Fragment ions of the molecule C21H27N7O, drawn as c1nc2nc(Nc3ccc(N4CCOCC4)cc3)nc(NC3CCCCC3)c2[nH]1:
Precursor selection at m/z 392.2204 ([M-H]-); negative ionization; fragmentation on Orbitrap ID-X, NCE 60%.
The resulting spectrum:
106.0282, 38; 107.0360, 33;
202.0980, 63; 308.1256, 100;
310.1412, 38; 321.1696, 37;
346.1772, 29; 392.2193, 43
